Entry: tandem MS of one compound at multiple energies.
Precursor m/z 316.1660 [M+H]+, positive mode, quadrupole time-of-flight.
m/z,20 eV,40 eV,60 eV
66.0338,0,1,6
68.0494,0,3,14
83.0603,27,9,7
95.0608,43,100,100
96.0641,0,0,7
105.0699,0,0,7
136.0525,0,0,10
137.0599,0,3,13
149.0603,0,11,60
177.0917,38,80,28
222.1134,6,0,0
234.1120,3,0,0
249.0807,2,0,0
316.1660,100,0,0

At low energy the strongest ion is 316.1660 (C17H22N3O3+), but at high energy 95.0608 (C5H7N2+) outgrows it.
fragments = 177.0917 C11H13O2+, 149.0603 C9H9O2+, 137.0599 C8H9O2+, 136.0525 C6H6N3O+, 95.0608 C5H7N2+, 83.0603 C4H7N2+, 68.0494 C4H6N+
formula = C17H21N3O3
smiles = Cc1n[nH]cc1CNC(=O)C(C)(C)c1ccc2c(c1)OCCO2
name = 2-(2,3-dihydro-1,4-benzodioxin-6-yl)-2-methyl-N-[(3-methyl-1H-pyrazol-4-yl)methyl]propanamide
